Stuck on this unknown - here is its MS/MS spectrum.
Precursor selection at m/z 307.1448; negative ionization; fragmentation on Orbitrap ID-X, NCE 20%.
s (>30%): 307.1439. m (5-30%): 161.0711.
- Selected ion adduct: [M-H]-
- What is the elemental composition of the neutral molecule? C19H20N2O2
- Functional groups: amide, lactam, benzene ring
- Connectivity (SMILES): O=C(CCCc1ccccc1)Nc1ccc2c(c1)CCC(=O)N2
